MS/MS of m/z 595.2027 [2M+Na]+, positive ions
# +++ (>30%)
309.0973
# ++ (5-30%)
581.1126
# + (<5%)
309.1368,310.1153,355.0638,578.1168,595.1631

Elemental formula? C14H14N4O3. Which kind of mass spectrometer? Bruker timsTOF Pro 2. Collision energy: 20 eV. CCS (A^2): 225.7.
